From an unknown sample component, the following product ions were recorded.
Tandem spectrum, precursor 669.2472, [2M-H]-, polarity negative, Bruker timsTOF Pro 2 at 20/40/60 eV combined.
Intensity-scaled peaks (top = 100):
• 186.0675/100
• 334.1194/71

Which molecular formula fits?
C19H17N3O3
Give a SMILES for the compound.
O=C(NCC(C(=O)O)c1ccccc1)c1ccc(-n2cccn2)cc1
